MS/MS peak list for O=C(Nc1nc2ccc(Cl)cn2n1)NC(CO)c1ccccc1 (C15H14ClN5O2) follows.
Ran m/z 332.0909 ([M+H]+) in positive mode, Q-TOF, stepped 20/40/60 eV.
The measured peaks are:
[332.0911 0.07]
[212.0341 1.00]
[195.0077 0.98]
[169.0284 0.55]
[160.0383 0.04]
[159.0313 0.03]
[152.0018 0.03]
[134.0596 0.09]
[127.0061 0.06]
[121.0652 0.29]
[120.0813 0.04]
[103.0546 0.67]
[99.9950 0.03]
[92.0371 0.04]
[91.0544 0.06]
[79.0543 0.07]
[77.0388 0.21]
